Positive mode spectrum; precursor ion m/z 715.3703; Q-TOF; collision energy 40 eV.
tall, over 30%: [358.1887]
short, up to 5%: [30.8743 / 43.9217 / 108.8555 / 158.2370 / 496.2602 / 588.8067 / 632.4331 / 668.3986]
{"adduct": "[2M+H]+", "formula": "C18H23N5O3", "precursor_ion": "C36H47N10O6+", "fragments": "358.1887 C18H24N5O3+"}
